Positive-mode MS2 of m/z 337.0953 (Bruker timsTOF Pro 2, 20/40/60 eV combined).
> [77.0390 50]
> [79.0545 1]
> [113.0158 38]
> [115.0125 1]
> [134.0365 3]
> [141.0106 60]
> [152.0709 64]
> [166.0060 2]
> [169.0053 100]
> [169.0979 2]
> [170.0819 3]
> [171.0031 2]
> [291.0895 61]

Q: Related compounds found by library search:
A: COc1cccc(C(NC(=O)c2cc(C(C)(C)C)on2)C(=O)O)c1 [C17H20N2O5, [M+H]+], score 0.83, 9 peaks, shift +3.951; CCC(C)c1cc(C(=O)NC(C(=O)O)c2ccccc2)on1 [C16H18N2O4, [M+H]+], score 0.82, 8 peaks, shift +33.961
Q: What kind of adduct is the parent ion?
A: [M+H]+
Q: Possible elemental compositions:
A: C16H17ClN2O4 (+1.0 ppm), C10H20F3N2O3PS (-1.2 ppm), C9H14ClFN8O3 (+5.6 ppm), C16H17ClF4O (-7.1 ppm); 95 CHNOPSFCl formulas within 10 ppm
Q: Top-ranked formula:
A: C16H17ClN2O4
Q: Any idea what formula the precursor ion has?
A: C16H18ClN2O4+
Q: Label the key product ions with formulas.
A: 291.0895 C15H16ClN2O2+; 169.0053 C8H6ClO2+; 152.0709 C8H10NO2+; 141.0106 C7H6ClO+; 113.0158 C6H6Cl+; 77.0390 C6H5+
Q: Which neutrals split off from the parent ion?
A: CH2O2 (formic acid (or H2O + CO)) to 291.0895
Q: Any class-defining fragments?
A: 77.0390 = phenyl
Q: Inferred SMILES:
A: c1(C(=O)NC(C(=O)O)c2ccc(Cl)cc2)cc(C(C)(C)C)on1
Q: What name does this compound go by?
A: 2-[(5-tert-butyl-1,2-oxazol-3-yl)formamido]-2-(4-chlorophenyl)acetic acid
